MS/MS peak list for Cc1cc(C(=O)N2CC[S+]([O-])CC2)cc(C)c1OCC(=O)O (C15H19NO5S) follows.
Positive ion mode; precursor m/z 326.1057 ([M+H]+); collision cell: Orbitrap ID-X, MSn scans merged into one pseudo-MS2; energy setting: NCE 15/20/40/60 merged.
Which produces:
mz 207.0652 intens 100
mz 149.0595 intens 64
mz 91.0541 intens 41
mz 95.0491 intens 17
mz 77.0385 intens 13
mz 120.0568 intens 11
mz 121.0646 intens 8
mz 93.0698 intens 7
mz 137.0596 intens 7
mz 79.0541 intens 5
mz 148.0518 intens 5
mz 51.0229 intens 4
mz 65.0386 intens 4
mz 103.0541 intens 4
mz 119.0490 intens 3
mz 326.1056 intens 3
